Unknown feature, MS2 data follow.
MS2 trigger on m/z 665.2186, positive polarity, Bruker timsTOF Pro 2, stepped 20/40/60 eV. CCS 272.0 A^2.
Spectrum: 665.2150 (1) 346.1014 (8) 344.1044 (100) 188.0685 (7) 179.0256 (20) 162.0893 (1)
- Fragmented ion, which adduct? [2M+Na]+
- Which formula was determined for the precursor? C30H38N6NaO6S2+
- Can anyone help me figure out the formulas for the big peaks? 188.0685 C9H11NNaO2+, 179.0256 C6H8N2NaOS+
- Annotation, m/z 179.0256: C6H8N2NaOS+
- Suggest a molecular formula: C15H19N3O3S
- Rings/DBs: 8
- Identify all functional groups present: urea, thiazole
- In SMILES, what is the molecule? O=C(NCC1CC2OC1C1CC21)Nc1nc2c(s1)COCC2
